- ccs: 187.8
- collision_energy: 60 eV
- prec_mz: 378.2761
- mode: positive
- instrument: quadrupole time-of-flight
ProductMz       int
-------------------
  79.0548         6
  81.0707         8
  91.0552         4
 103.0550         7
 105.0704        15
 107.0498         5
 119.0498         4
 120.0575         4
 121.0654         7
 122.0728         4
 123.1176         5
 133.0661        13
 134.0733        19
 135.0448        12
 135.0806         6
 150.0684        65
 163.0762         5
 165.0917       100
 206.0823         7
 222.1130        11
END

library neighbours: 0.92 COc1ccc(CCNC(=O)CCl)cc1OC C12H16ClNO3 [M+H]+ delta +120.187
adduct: [M+H]+
candidate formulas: C21H35N3O3 (+2.6 ppm), C19H32FN7 (-4.0 ppm), C21H35F4N (-4.6 ppm), C16H36ClN7O (+4.9 ppm); 18 CHNOPSFCl formulas within 10 ppm
formula: C21H35N3O3
name: 3-[2-(3,4-dimethoxyphenyl)ethyl]-3-methyl-1-(2,2,6,6-tetramethylpiperidin-4-yl)urea
smiles: COc1ccc(CCN(C)C(=O)NC2CC(C)(C)NC(C)(C)C2)cc1OC
